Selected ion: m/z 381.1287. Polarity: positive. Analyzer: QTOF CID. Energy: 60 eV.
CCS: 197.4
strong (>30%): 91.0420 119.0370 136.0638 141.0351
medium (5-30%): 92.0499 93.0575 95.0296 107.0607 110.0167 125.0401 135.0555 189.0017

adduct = [M+H]+
neutral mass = 380.1206
formula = C18H21FN2O4S
precursor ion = C18H22FN2O4S+
fragments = 125.0401 C7H6FO+; 119.0370 C7H5NO+; 110.0167 C6H3FO+; 107.0607 C6H7N2+; 95.0296 C6H4F+; 93.0575 C6H7N+; 92.0499 C6H6N+; 91.0420 C6H5N+
groups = amide, methoxy, aniline nitrogen, sulfonamide, benzene ring, aryl fluoride
smiles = COc1ccc(S(=O)(=O)Nc2ccc(C(=O)NCC(C)C)cc2)c(F)c1
